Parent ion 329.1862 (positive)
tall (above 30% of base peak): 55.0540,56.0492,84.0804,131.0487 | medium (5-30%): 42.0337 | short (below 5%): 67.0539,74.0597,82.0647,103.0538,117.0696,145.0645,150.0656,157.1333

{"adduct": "[M+H]+", "formula": "C19H24N2O3", "precursor_ion": "C19H25N2O3+", "rdbe": "9", "smiles": "CC(=O)N(C)C1CCN(C(=O)CCc2cc3ccccc3o2)CC1", "name": "N-{1-[3-(1-benzofuran-2-yl)propanoyl]piperidin-4-yl}-N-methylacetamide", "instrument": "Orbitrap ID-X", "collision_energy": "NCE 60"}
